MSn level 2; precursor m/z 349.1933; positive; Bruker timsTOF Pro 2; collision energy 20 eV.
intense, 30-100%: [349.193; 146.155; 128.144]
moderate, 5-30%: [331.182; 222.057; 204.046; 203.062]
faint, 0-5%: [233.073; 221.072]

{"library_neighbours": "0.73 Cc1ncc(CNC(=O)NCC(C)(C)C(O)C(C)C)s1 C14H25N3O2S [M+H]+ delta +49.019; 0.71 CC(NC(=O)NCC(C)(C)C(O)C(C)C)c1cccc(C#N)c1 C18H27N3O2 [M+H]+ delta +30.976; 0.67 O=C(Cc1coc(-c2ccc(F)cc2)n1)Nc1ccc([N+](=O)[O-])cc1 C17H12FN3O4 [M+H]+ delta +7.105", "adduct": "[M+H]+", "formula": "C19H25FN2O3", "groups": "amide, alcohol, benzene ring, pyridine, aryl fluoride", "smiles": "Cc1cc(F)cc2c(=O)c(C(=O)NCC(CCO)CC(C)C)c[nH]c12", "name": "6-fluoro-N-[4-hydroxy-2-(2-methylpropyl)butyl]-8-methyl-4-oxo-1,4-dihydroquinoline-3-carboxamide"}
